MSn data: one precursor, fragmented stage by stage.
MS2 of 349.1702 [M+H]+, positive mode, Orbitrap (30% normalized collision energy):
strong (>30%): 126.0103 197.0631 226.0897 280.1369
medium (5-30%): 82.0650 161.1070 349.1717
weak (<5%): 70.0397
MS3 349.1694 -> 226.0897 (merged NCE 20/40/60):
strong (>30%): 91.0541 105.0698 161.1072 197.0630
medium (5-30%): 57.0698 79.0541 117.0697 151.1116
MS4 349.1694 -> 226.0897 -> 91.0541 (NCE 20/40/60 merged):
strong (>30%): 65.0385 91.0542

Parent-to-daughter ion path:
C17H25N4O2S+ -(C6H9N3)-> C11H16NO2S+
{"formula": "C17H24N4O2S", "smiles": "CC(C)(C)c1ccc(S(=O)(=O)N2CCC(n3nccn3)CC2)cc1"}
